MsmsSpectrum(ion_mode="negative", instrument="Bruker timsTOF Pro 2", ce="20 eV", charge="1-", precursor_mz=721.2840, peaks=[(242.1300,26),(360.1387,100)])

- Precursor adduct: [2M-H]-
- What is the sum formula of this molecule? C18H23N3O3S
- Assigned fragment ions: 360.1387 C18H22N3O3S-; 242.1300 C14H16N3O-
- Molecular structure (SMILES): Cc1cccc(CCC(=O)Nc2cc(C)nn2C2CCS(=O)(=O)C2)c1
- Name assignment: N-[1-(1,1-dioxo-1lambda6-thiolan-3-yl)-3-methyl-1H-pyrazol-5-yl]-3-(3-methylphenyl)propanamide
